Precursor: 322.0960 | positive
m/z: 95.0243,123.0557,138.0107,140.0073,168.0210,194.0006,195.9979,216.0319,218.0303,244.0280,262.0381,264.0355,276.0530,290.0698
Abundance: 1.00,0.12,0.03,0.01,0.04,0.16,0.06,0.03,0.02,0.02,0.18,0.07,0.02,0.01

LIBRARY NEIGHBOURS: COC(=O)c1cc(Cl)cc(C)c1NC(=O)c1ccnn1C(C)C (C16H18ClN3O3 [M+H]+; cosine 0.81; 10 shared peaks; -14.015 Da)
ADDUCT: [M+H]+
FORMULA: C15H16ClN3O3
FRAGMENTS: 262.0381 C12H9ClN3O2+; 194.0006 C9H5ClNO2+; 168.0210 C8H7ClNO+; 123.0557 C6H7N2O+; 95.0243 C4H3N2O+
SMILES: CCn1nccc1C(=O)Nc1c(C)cc(Cl)cc1C(=O)OC
INSTRUMENT: Bruker timsTOF Pro 2
COLLISION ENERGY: 40 eV
CCS: 177.1
